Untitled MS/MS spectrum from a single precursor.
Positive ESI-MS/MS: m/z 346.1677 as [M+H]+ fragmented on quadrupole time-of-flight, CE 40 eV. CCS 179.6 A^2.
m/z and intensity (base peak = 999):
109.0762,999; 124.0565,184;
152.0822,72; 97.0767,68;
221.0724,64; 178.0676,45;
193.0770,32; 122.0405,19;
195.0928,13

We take [M+H]+, so the intact neutral weighs 346.1677 - 1.0073 = 345.1604 Da.
Of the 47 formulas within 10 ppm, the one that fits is C17H20FN5O2 (+0.9 ppm, RDBE 10).
Fragment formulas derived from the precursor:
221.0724 C11H10FN2O2+, loss of C6H11N3
193.0770 C10H10FN2O+, loss of C7H11N3O
178.0676 C10H9FNO+, loss of C7H12N4O
152.0822 C7H10N3O+, loss of C10H11FN2O
124.0565 C7H7FN+, loss of C10H14N4O2
109.0762 C6H9N2+, loss of C11H12FN3O2
97.0767 C5H9N2+, loss of C12H12FN3O2
All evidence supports C17H20FN5O2 with the connectivity Fc1ccccc1N1CCC(NC(=O)NCc2cnn(C)c2C)C1=O.
